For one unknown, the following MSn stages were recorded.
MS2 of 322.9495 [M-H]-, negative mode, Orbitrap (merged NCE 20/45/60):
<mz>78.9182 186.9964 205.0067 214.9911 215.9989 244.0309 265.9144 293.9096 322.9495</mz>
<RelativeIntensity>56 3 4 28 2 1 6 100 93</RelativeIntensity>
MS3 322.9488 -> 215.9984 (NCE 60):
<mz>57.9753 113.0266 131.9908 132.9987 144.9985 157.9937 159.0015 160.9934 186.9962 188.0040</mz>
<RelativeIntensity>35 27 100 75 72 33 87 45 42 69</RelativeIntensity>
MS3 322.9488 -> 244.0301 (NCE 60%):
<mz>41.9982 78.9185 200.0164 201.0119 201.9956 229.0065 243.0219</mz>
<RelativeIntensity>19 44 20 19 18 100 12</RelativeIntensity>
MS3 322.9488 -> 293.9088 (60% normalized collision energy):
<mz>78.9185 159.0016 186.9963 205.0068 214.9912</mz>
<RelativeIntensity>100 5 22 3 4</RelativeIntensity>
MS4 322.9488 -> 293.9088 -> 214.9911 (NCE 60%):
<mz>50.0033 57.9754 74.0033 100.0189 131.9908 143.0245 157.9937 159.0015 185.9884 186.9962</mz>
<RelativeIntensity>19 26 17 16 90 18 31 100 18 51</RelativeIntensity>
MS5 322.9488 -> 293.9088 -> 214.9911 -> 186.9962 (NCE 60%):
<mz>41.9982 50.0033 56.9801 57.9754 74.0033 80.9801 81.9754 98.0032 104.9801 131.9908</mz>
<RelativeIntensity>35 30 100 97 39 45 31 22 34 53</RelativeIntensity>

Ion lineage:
C12H8BrN2O2S- -(C2H4Br)-> C10H4N2O2S-
C12H8BrN2O2S- -(Br)-> C12H8N2O2S-
C12H8BrN2O2S- -(C2H5)-> C10H3BrN2O2S- -(Br)-> C10H3N2O2S- -(CO)-> C9H3N2OS-
1. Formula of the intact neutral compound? C12H9BrN2O2S
2. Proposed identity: 7-bromo-8-ethoxy[1]benzothieno[2,3-d]pyrimidin-4(3H)-one
3. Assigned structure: CCOc1c(Br)ccc2c1sc1nc[nH]c(=O)c12
